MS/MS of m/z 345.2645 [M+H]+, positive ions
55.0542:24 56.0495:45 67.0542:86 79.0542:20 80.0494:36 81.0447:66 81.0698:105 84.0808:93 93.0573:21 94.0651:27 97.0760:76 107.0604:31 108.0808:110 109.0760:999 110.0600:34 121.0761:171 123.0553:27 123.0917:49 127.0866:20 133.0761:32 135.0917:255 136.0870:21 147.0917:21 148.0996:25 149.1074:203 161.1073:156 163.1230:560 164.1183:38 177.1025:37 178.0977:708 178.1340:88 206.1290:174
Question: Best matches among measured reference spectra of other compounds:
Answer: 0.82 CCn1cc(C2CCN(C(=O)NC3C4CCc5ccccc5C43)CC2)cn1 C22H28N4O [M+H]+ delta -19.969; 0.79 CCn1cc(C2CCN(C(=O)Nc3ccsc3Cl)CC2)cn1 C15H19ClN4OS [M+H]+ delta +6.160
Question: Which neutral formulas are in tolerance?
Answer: C10H30F2N10O (0.0 ppm), C20H32N4O (-1.1 ppm), C15H32F4N4 (+2.7 ppm), C17H33FN4O2 (-4.4 ppm); 7 CHNOPSFCl formulas within 5 ppm
Question: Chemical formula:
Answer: C20H32N4O
Question: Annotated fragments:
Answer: 178.0977 C9H12N3O+; 163.1230 C10H15N2+; 149.1074 C9H13N2+; 135.0917 C8H11N2+; 109.0760 C6H9N2+
Question: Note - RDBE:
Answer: 7
Question: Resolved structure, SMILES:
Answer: CCn1cc(C2CCN(C(=O)NCCC3=CCCCCC3)CC2)cn1
Question: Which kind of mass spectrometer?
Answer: Orbitrap ID-X
Question: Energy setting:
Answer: NCE 60%
